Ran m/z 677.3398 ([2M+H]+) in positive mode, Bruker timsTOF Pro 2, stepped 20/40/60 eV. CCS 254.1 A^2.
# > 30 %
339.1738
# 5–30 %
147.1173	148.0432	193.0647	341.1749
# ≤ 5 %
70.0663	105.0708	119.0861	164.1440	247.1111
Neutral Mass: 338.1664
Formula: C17H26N2O3S
Fragments: 339.1738 C17H27N2O3S+; 148.0432 C5H10NO2S+; 147.1173 C11H15+
Diagnostic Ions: 70.0663 = pyrrolinium (proline/pyrrolidine immonium)
Name: 1-methanesulfonyl-N-[2-methyl-2-(4-methylphenyl)propyl]pyrrolidine-2-carboxamide
Smiles: Cc1ccc(C(C)(C)CNC(=O)C2CCCN2S(C)(=O)=O)cc1
